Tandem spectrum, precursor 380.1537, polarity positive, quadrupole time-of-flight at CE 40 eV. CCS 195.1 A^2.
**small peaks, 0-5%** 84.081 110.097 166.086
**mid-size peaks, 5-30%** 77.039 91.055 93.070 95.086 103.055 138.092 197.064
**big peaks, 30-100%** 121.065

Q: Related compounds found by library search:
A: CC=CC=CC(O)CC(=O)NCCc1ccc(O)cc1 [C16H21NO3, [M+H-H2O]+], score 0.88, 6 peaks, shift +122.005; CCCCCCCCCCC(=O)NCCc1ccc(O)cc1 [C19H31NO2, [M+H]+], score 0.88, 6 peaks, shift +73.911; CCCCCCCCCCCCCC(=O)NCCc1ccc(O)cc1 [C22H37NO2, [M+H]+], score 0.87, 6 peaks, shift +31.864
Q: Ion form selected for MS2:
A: [M+H]+
Q: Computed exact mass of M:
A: 379.1453
Q: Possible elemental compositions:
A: C10H26ClN5O8 (-1.5 ppm), C17H19F2N5O3 (+2.2 ppm), C19H25NO5S (+2.8 ppm), C15H25NO10 (-3.8 ppm), C15H18F5N5O (+8.6 ppm); 94 CHNOPSFCl formulas within 10 ppm
Q: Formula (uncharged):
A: C19H25NO5S
Q: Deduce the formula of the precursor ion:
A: C19H26NO5S+
Q: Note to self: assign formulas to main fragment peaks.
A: 197.064 C10H13O2S+; 138.092 C8H12NO+; 121.065 C8H9O+; 103.055 C8H7+; 95.086 C7H11+; 93.070 C7H9+; 91.055 C7H7+; 77.039 C6H5+
Q: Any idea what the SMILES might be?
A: S(=O)(=O)(CC)c1ccc(C(C)NC(=O)C2(C(=O)O)CC3(CCC3)C2)cc1
